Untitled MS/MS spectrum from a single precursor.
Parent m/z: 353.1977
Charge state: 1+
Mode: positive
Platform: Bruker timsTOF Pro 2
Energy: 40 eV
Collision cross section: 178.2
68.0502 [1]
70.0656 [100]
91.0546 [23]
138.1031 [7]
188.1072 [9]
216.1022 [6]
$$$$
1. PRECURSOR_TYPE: [M+H]+
2. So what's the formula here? C20H24N4O2
3. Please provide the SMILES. O=C(C1CCCN1C(=O)Cc1ccccc1)N1CCC(n2cccn2)C1
